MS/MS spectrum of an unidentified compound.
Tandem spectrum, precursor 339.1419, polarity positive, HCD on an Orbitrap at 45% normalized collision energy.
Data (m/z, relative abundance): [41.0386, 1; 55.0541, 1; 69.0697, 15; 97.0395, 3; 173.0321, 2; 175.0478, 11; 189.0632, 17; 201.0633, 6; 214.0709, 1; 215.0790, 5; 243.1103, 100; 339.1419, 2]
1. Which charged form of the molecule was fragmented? [M+H]+
2. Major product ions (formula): 243.1103 C12H14F3N2+, 201.0633 C9H8F3N2+, 189.0632 C8H8F3N2+, 175.0478 C7H6F3N2+, 69.0697 C5H9+
3. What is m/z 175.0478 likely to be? C7H6F3N2+
4. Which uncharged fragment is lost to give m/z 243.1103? C4H4N2O
5. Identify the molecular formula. C16H17F3N4O
6. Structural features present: aniline nitrogen; pyridine; piperidine; trifluoromethyl
7. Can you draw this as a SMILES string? FC(F)(F)c1cc(N2CCC(COc3cnccn3)CC2)ccn1
8. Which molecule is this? 2-({1-[2-(trifluoromethyl)pyridin-4-yl]piperidin-4-yl}methoxy)pyrazine
